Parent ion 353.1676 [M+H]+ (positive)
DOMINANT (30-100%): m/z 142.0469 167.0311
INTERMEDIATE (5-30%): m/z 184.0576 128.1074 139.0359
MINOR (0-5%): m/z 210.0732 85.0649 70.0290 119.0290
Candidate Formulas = C18H22F2N2O3 (+1.3 ppm), C15H27Cl2FN4 (+1.8 ppm), C22H25O2P (+3.1 ppm), C13H20F4N6O (-8.9 ppm); 56 CHNOPSFCl formulas within 10 ppm
Formula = C18H22F2N2O3
Fragments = 184.0576 C9H8F2NO+; 167.0311 C9H5F2O+; 142.0469 C7H6F2N+; 139.0359 C8H5F2+; 128.1074 C7H14NO+
Groups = amide; benzene ring; morpholine; aryl fluoride
Smiles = CC(=O)NC(CC(=O)N1CCOCC12CCC2)c1ccc(F)cc1F
Instrument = Bruker timsTOF Pro 2
Collision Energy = 40 eV
Ccs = 181.9
